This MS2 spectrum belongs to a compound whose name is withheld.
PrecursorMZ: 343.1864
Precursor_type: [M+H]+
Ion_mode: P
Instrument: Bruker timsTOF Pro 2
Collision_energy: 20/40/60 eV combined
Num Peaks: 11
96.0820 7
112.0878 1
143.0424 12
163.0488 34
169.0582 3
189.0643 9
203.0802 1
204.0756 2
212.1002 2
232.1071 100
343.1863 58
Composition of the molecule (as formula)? C15H21F3N6
Give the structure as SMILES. CC(C)n1ncnc1CN1CCCC(c2ncc(C(F)(F)F)[nH]2)C1
